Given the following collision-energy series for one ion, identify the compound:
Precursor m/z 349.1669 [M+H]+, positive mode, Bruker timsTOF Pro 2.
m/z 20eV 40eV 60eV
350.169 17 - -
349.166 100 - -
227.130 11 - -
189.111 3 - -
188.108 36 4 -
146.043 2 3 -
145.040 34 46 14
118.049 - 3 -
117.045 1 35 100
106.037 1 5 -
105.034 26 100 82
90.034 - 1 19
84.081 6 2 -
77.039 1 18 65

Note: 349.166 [C20H21N4O2+] is the top peak at low CE, replaced by 117.045 [C7H5N2+] once the energy is high.
What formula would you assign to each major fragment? 227.130 C13H15N4+, 188.108 C12H14NO+, 145.040 C8H5N2O+, 117.045 C7H5N2+, 105.034 C7H5O+, 90.034 C6H4N+, 77.039 C6H5+
Provide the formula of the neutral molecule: C20H20N4O2
Please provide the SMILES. N1(C(=O)c2ccccc2)CCC(NC(=O)c2cc3cccn3cn2)CC1
